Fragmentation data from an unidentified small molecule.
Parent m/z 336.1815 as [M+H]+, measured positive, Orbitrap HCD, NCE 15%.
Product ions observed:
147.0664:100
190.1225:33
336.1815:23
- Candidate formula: C19H21N5O
- Structure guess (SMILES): CCC(C(=O)NCCn1ccnc1-c1ncccn1)c1ccccc1
